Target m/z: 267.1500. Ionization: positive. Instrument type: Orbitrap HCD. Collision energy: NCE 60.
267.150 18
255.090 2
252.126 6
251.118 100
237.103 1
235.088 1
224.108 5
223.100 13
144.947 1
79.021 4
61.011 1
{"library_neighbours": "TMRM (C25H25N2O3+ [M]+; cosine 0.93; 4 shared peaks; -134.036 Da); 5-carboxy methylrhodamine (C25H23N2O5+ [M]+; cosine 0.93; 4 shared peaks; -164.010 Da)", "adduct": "[M]+", "formula": "C17H19N2O+", "class": "Organoheterocyclic compounds > Benzopyrans > 1-benzopyrans", "groups": "aniline nitrogen; benzene ring", "smiles": "CN(C)c1ccc2cc3ccc(=[N+](C)C)cc-3oc2c1", "name": "3,6-bis(dimethylamino)xanthylium"}
